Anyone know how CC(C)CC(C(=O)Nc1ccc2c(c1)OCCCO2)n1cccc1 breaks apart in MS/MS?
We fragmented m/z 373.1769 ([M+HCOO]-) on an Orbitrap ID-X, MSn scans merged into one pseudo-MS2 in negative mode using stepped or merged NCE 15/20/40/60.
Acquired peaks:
BEGIN PEAKS
(44.9977,13)
(66.0348,100) = C4H4N-
(78.0349,8) = C5H4N-
(120.0455,7) = C7H6NO-
(134.0248,28) = C7H4NO2-
(134.0611,8) = C8H8NO-
(147.0326,11) = C8H5NO2-
(164.0717,8) = C9H10NO2-
(190.0509,20) = C10H8NO3-
(216.1029,10) = C13H14NO2-
(283.1451,8) = C17H19N2O2-
(327.1713,99) = C19H23N2O3-
END PEAKS
